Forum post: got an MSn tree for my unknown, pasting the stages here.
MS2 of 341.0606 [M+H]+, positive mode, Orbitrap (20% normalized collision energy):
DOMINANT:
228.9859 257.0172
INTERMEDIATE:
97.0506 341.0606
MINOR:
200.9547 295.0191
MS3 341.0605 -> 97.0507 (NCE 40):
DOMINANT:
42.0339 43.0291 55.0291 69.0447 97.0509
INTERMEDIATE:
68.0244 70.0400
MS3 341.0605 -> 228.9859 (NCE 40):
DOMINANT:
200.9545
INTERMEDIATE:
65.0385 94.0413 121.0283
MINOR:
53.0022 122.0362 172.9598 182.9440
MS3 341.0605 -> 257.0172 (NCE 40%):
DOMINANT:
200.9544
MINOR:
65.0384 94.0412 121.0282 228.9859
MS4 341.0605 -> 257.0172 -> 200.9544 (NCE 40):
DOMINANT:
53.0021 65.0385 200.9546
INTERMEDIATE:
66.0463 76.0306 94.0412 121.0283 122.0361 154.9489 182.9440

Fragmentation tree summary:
C13H18BrN4O2+ -(C10H13BrO2)-> C3H5N4+
C13H18BrN4O2+ -(C4H8N4)-> C9H10BrO2+
C13H18BrN4O2+ -(C2H4N4)-> C11H14BrO2+ -(C4H8)-> C7H6BrO2+
{"formula": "C13H17BrN4O2", "smiles": "CCOc1cc(CNc2ncn[nH]2)cc(Br)c1OCC"}
